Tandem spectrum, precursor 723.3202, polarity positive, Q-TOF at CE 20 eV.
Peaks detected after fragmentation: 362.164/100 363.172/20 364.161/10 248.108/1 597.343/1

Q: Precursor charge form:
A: [2M+H]+
Q: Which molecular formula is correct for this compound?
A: C19H24ClN3O2
Q: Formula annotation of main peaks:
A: 362.164 C19H25ClN3O2+
Q: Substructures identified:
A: amide; secondary amine; benzene ring; piperazine; aryl chloride
Q: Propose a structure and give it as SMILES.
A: c1c(C(CC)CC)noc1C(=O)N1CCNC(c2ccccc2Cl)C1
